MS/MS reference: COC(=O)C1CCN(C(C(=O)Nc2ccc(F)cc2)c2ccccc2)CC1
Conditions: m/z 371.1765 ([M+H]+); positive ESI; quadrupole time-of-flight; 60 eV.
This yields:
m/e: 82.0649,84.0809,91.0546,95.0296,104.0498,112.0758,118.0654,122.0407,127.0760,150.0357,172.1125,180.0817,198.0721,200.0876,232.1338
abundance: 0.04,0.05,0.35,0.46,0.04,0.07,0.09,1.00,0.05,0.57,0.06,0.05,0.04,0.48,0.43
annotation: C5H8N+,C5H10N+,C7H7+,C6H4F+,C7H6N+,C6H10NO+,C8H8N+,C7H5FN+,C7H11O2+,C8H5FNO+,C12H14N+,-,C13H9FN+,C13H11FN+,-
CCS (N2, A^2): 193.3
